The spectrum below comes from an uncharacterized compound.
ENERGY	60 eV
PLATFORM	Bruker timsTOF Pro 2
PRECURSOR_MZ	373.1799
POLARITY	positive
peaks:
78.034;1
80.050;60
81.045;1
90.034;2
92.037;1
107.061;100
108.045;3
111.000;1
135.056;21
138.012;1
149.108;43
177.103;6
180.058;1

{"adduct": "[M+H]+", "formula": "C20H25ClN4O", "smiles": "CCCn1ncc(C(=O)NC2CCN(c3cccc(Cl)c3)C2)c1C1CC1"}
